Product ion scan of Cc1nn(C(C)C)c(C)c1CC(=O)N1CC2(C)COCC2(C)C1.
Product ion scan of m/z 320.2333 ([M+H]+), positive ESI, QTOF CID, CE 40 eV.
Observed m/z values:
ABUNDANT (30-100%):
109.0766 / 142.1233
LESS ABUNDANT (5-30%):
137.0716 / 151.1236 / 278.1870 / 320.2337
LOW ABUNDANCE (0-5%):
124.1127 / 179.1188
CCS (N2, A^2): 184.0
